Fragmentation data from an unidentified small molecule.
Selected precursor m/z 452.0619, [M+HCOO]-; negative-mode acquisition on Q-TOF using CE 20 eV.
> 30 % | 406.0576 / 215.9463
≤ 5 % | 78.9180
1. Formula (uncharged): C18H19BrFN3O2
2. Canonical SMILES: CC(C)NC(=O)Nc1ccc(CNC(=O)c2ccc(F)cc2Br)cc1
3. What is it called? 2-bromo-4-fluoro-N-[(4-{[(propan-2-yl)carbamoyl]amino}phenyl)methyl]benzamide
